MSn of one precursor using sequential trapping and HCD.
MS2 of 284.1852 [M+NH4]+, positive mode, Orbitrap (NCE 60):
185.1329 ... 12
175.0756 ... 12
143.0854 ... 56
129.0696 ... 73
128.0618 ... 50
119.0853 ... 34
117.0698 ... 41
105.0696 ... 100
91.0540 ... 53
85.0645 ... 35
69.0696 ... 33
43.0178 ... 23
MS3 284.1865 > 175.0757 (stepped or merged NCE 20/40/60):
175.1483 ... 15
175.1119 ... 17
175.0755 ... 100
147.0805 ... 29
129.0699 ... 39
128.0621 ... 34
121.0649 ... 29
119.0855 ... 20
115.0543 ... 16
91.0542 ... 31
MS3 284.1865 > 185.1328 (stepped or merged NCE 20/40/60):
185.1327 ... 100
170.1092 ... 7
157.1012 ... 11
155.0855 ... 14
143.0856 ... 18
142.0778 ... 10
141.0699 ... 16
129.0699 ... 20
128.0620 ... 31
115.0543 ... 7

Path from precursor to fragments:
C15H26NO4+ -(C4H15NO2)-> C11H11O2+
C15H26NO4+ -(CH9NO4)-> C14H17+
1. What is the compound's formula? C15H22O4
2. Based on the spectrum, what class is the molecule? Terpene lactones
3. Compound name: britannilactone
4. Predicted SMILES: C1(C(C)CCCO)=C(C)CC2OC(=O)C(=C)C2C1O
